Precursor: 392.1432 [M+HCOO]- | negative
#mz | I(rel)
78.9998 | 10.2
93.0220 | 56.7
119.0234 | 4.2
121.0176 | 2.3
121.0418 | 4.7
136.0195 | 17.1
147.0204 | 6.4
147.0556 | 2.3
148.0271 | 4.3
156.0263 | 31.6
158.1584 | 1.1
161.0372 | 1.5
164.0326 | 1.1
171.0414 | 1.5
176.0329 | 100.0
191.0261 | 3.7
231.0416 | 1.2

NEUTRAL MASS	347.1457
CANDIDATE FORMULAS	C13H22F5N3S (-1.3 ppm), C15H20F3N3O3 (-2.0 ppm), C11H16F3N9O (+5.8 ppm); 62 CHNOPSFCl formulas within 10 ppm
FORMULA	C15H20F3N3O3
SMILES	CCC1CN(C(=O)NCc2ccnc(OCC(F)(F)F)c2)CCO1
INSTRUMENT	Bruker timsTOF Pro 2
COLLISION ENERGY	60 eV
CCS	192.0
